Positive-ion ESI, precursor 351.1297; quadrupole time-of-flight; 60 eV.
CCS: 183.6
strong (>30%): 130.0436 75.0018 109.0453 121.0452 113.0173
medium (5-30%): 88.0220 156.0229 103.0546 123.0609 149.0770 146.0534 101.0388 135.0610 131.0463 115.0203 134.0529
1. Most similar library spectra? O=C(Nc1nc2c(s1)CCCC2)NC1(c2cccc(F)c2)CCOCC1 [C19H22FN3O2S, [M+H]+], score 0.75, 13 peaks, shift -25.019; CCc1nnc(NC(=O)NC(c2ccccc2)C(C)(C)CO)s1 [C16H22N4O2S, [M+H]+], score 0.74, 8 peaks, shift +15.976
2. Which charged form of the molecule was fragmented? [M+H]+
3. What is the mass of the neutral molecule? 350.1213
4. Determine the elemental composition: C16H19FN4O2S
5. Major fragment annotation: 156.0229 C5H6N3OS+; 130.0436 C4H8N3S+; 121.0452 C8H6F+; 113.0173 C4H5N2S+; 109.0453 C7H6F+
6. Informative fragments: 109.0453 = fluorobenzyl
7. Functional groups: urea; benzene ring; aryl fluoride
8. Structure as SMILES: C1CC(NC(=O)Nc2nnc(CC)s2)(c2ccc(F)cc2)CCO1
